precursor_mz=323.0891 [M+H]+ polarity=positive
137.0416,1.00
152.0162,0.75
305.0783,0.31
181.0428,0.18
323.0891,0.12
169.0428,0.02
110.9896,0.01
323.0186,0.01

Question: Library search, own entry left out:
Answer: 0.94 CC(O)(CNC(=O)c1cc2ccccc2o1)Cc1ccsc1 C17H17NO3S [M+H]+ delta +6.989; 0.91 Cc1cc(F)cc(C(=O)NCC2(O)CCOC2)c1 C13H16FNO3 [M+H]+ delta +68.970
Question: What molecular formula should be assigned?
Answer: C15H18N2O2S2
Question: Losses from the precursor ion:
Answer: H2O (water) to 305.0783
Question: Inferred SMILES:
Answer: CSc1ncccc1C(=O)NCC(C)(O)Cc1ccsc1
Question: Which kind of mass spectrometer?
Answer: Orbitrap ID-X
Question: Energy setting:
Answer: NCE 20
